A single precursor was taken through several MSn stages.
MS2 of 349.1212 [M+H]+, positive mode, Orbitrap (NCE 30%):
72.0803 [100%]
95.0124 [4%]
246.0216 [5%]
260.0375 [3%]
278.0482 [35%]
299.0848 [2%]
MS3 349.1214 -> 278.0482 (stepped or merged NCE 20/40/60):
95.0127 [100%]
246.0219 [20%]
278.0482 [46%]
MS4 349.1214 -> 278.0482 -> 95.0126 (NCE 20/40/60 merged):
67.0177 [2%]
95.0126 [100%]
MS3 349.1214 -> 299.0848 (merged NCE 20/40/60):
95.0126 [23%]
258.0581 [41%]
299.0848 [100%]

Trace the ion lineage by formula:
C17H21N2O4S+ -(C4H9N)-> C13H12NO4S+ -(C8H9NO2S)-> C5H3O2+
C17H21N2O4S+ -(CH6O2)-> C16H15N2O2S+
- From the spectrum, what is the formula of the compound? C17H20N2O4S
- Structure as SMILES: COC(=O)c1c(NC(=O)c2ccco2)sc2c1CCN(C(C)C)C2
